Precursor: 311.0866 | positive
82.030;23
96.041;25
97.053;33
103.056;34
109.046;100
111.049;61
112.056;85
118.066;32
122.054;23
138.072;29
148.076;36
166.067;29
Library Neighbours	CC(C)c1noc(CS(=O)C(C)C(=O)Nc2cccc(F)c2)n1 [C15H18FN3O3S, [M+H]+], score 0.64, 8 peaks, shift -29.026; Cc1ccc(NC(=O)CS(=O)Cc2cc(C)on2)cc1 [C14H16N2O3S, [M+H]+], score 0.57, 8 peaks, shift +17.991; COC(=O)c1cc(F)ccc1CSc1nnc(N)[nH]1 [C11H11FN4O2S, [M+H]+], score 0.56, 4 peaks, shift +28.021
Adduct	[M+H]+
Neutral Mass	310.0787
Formula	C14H15FN2O3S
Fragments	166.067 C9H9FNO+; 138.072 C8H9FN+; 112.056 C6H7FN+; 109.046 C7H6F+; 97.053 C5H7NO+
Diagnostic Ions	109.046 = fluorobenzyl
Rdbe	8
Smiles	Cc1cc(CS(=O)C(C)C(=O)Nc2ccccc2F)no1
Instrument	Bruker timsTOF Pro 2
Collision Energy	60 eV
Ccs	164.5
